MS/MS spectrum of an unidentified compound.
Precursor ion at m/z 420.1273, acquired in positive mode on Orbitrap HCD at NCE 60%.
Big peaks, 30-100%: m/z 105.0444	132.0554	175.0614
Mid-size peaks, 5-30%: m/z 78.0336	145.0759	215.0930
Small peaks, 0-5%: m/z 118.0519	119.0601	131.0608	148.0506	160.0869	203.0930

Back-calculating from [M+H]+, 420.1273 - 1.0073 yields a neutral mass of 419.1200 Da.
Of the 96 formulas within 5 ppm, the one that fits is C19H16F3N5O3 (-1.2 ppm, RDBE 13).
The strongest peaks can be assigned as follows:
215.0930 C11H11N4O+, loss of C8H6F3NO2
203.0930 C10H11N4O+, loss of C9H6F3NO2
175.0614 C8H7N4O+, loss of C11H10F3NO2
78.0336 C5H4N+, loss of C14H13F3N4O3
The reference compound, O=C(Cn1nc(-c2cccnc2)n(C2CC2)c1=O)Nc1ccc(OC(F)(F)F)cc1, has the formula C19H16F3N5O3.
